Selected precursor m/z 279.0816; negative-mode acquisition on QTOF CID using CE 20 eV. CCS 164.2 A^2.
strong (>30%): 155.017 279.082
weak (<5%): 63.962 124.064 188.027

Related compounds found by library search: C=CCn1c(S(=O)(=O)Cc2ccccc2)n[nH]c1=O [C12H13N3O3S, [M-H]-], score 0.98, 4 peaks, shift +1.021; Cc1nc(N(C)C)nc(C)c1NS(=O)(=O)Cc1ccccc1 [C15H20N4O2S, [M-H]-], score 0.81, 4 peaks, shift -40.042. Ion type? [M-H]-. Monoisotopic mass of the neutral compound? 280.0882. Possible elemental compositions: C13H16N2O3S (+2.5 ppm), C7H16ClF3N4O2 (-9.0 ppm), C10H20N2O3S2 (-9.5 ppm); 34 CHNOPSFCl formulas within 10 ppm. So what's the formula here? C13H16N2O3S. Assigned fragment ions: 155.017 C7H7O2S-; 63.962 O2S-. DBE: 7. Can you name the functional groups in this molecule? sulfonamide; benzene ring. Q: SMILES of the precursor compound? CC(C)c1cc(NS(=O)(=O)Cc2ccccc2)no1.
